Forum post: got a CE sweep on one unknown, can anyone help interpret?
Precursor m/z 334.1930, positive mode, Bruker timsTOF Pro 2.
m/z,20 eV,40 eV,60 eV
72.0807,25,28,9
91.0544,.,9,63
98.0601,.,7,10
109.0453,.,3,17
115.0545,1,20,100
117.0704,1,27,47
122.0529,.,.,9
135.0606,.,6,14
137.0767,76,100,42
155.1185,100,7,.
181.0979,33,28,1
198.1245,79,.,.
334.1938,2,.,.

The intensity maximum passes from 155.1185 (C8H15N2O+) at low energy to 115.0545 (C9H7+) at high energy.
ADDUCT: [M+H]+
FRAGMENTS: 198.1245 C9H16N3O2+; 181.0979 C9H13N2O2+; 155.1185 C8H15N2O+; 137.0767 C9H10F+; 135.0606 C9H8F+; 117.0704 C9H9+; 115.0545 C9H7+; 109.0453 C7H6F+
FORMULA: C18H24FN3O2
SMILES: Cc1ccc(C(C)NC(=O)NCC2CC(=O)N(C3CC3)C2)cc1F
